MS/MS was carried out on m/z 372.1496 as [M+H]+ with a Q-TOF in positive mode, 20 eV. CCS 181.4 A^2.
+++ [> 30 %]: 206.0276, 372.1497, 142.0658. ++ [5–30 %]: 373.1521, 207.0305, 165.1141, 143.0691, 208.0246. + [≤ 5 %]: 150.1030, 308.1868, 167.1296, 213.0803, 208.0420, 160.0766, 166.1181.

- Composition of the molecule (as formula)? C18H21N5O2S
- Chemical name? N-{2-ethyl-5H,6H,7H,8H-[1,2,4]triazolo[1,5-a]pyridin-8-yl}-1-(quinolin-8-yl)methanesulfonamide
- Resolved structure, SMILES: CCc1nc2n(n1)CCCC2NS(=O)(=O)Cc1cccc2cccnc12
